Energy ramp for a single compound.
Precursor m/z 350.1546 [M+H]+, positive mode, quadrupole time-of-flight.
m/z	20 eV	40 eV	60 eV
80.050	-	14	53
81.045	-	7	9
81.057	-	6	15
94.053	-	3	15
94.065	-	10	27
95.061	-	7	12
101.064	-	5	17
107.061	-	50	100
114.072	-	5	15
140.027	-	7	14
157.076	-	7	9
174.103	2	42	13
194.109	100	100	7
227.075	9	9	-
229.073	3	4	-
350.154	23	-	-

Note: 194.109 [C10H13FN3+] is the top peak at low CE, replaced by 107.061 [C6H7N2+] once the energy is high.
Determine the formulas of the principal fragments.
194.109 C10H13FN3+, 174.103 C10H12N3+, 140.027 C7H7ClN+, 114.072 C6H9FN+, 107.061 C6H7N2+, 101.064 C5H8FN+, 95.061 C5H7N2+, 94.065 C6H8N+
Formula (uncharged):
C17H21ClFN5
2D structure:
CN(Cc1ccc(Cl)cn1)CC1CC(F)CN1Cc1ncccn1
